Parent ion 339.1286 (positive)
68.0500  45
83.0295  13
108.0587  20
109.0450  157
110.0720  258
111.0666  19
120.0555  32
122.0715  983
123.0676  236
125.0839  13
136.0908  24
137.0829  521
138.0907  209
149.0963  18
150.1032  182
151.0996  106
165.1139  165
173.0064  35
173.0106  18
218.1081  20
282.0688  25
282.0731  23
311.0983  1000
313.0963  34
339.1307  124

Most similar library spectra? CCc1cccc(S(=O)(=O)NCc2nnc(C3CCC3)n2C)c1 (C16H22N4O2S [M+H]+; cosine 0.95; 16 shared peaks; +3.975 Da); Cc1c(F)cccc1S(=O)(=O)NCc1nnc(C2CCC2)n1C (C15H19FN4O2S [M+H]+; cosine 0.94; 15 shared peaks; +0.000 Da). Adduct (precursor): [M+Na]+. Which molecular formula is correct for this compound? C15H19F3N2O2. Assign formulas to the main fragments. 311.0983 C13H15F3N2NaO2+; 137.0829 C8H11NO+; 122.0715 C8H10O+. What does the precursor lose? C2H4 (ethylene) to 311.0983. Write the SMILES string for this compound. O=C(CCc1ccccc1OC(F)(F)F)N1CCN(C)CC1. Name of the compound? 1-(4-methylpiperazin-1-yl)-3-[2-(trifluoromethoxy)phenyl]propan-1-one. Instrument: Bruker timsTOF Pro 2. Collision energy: 40 eV. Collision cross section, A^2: 178.8.
